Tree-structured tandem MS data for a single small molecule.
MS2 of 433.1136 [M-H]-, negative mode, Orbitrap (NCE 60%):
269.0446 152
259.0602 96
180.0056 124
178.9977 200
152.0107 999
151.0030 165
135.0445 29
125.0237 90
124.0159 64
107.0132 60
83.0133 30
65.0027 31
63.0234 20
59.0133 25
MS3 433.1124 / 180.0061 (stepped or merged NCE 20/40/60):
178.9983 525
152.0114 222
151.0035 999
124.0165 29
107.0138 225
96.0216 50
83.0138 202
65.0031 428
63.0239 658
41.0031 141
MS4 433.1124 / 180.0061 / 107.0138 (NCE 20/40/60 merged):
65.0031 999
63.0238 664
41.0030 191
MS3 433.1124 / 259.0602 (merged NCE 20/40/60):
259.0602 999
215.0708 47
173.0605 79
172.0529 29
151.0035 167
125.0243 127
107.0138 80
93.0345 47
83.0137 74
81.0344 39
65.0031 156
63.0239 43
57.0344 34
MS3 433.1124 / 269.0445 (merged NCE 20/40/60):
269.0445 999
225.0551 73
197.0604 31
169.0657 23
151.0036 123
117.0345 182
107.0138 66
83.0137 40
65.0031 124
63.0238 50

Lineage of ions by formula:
C21H21O10-, minus C13H17O5 gives C8H4O5-, minus C2HO3 gives C6H3O2-
C21H21O10-, minus C7H10O5 gives C14H11O5-
C21H21O10-, minus C6H12O5 gives C15H9O5-
{"formula": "C21H22O10", "np_class": "Shikimates and Phenylpropanoids / Flavonoids", "name": "Isoengeletin", "smiles": "CC1OC(OC2C(=O)c3c(O)cc(O)cc3OC2c2ccc(O)cc2)C(O)C(O)C1O", "reported_from": "Vitis vinifera, Smilax glabra, Smilax china, among others"}
